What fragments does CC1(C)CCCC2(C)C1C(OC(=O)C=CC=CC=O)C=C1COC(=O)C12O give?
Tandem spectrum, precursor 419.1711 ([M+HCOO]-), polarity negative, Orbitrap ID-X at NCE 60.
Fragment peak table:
44.9978;100
81.0342;23
125.0238;4
